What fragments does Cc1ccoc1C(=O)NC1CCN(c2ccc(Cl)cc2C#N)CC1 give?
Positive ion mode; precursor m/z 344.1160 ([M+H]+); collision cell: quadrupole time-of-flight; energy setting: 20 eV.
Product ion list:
83.0490/0.027 C5H7O+|109.0287/0.157 C6H5O2+|126.0556/0.061 C6H8NO2+|165.0219/0.039 C8H6ClN2+|192.1026/0.048 C11H14NO2+|217.0534/0.021 C12H10ClN2+|219.0691/1.000 C12H12ClN2+|262.0747/0.146 C13H13ClN3O+|344.1165/0.712 C18H19ClN3O2+
CCS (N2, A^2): 179.5
